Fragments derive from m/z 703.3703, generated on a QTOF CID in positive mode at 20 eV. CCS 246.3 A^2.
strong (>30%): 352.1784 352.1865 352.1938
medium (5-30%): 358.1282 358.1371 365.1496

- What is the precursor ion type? [2M+H]+
- Composition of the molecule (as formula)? C18H21N7O
- Fragment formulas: 352.1865 C18H22N7O+
